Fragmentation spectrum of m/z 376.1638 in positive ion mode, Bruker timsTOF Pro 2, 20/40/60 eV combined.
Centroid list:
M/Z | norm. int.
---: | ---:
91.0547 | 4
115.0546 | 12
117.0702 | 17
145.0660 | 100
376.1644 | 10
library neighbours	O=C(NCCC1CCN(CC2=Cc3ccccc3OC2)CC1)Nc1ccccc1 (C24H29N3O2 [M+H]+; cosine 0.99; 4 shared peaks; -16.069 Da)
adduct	[M+H]+
formula	C20H20F3N3O
fragments	145.0660 C10H9O+, 117.0702 C9H9+, 115.0546 C9H7+
diagnostic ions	91.0547 = benzyl/tropylium
smiles	O=C(c1ccc2c(c1)CCC2)N1CCN(c2ccc(C(F)(F)F)cn2)CC1
